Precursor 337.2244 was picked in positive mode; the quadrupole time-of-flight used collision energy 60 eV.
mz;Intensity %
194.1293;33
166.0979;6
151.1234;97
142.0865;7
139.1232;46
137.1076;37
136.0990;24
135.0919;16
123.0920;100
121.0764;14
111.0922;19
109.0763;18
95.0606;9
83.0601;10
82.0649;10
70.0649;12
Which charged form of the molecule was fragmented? [M+H]+. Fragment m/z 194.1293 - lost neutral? C7H13NO2. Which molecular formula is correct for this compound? C17H28N4O3. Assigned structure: CCc1nn(C)c(CC)c1CNC(=O)N1CCCC(C(=O)OC)C1.
